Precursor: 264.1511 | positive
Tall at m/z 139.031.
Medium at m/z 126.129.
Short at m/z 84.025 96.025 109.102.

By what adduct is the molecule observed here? [M+H]+
Formulas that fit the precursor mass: C14H18FN3O (+1.6 ppm), C12H23FNO2P (-4.6 ppm), C9H18F5N3 (+6.6 ppm), C9H21N5O2S (+8.5 ppm); 10 CHNOPSFCl formulas within 10 ppm
Formula: C14H18FN3O
What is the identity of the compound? (3aR,7aS)-N-(5-fluoropyridin-3-yl)-octahydro-1H-isoindole-2-carboxamide
What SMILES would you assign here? c1ncc(F)cc1NC(=O)N1CC2CCCCC2C1
MS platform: Bruker timsTOF Pro 2
Energy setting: 40 eV
CCS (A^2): 167.2
